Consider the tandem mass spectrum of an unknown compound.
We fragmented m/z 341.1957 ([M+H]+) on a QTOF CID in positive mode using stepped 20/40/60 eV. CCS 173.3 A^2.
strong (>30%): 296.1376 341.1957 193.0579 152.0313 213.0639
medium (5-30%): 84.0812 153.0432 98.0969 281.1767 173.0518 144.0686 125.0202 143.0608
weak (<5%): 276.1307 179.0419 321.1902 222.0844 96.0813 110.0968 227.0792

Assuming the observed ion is [M+H]+, M is 341.1957 - 1.0073 = 340.1884 Da.
How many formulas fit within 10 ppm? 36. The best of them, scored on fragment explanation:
C12H29FN6S2 +1.5 ppm, 85%
C12H29N4O5P +2.5 ppm, 80%
C17H23F3N4 +2.8 ppm, 89%
C11H25FN6O5 +4.0 ppm, 77%
Formula C17H23F3N4 matches the most product ion signal (+2.8 ppm, 7 rings plus double bonds).
Working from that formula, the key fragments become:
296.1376 C15H17F3N3+, loss of dimethylamine or ethylamine (C2H7N)
213.0639 C10H8F3N2+, loss of C7H16N2
193.0579 C10H7F2N2+, loss of C7H17FN2
152.0313 C8H4F2N+, loss of C9H20FN3
84.0812 C5H10N+, loss of C12H14F3N3; tetrahydropyridinium (piperidine type)
Fragment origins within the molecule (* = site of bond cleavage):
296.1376 *C1CCN(CCNc2ccc(C(F)(F)F)c(C#N)c2)CC1
213.0639 *CCNc1ccc(C(F)(F)F)c(C#N)c1
Hit: 5-({2-[4-(dimethylamino)piperidin-1-yl]ethyl}amino)-2-(trifluoromethyl)benzonitrile, C17H23F3N4, CN(C)C1CCN(CCNc2ccc(C(F)(F)F)c(C#N)c2)CC1
